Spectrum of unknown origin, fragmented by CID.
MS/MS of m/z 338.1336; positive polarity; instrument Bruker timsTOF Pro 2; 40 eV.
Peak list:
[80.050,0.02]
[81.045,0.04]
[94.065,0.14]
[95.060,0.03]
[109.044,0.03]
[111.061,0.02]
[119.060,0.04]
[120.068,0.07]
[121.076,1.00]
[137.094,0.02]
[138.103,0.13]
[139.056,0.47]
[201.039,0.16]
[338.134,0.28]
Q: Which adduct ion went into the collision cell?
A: [M+H]+
Q: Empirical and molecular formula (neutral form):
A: C16H20FN3O2S
Q: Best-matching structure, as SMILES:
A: CC(NC1CCc2[nH]ncc2C1)c1ccc(S(C)(=O)=O)c(F)c1
Q: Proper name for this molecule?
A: N-[1-(3-fluoro-4-methanesulfonylphenyl)ethyl]-4,5,6,7-tetrahydro-1H-indazol-5-amine
